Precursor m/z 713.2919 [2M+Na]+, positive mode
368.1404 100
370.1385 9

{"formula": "C18H23N3O2S", "instrument": "Bruker timsTOF Pro 2", "collision_energy": "20/40/60 eV combined", "ccs": "270.5"}
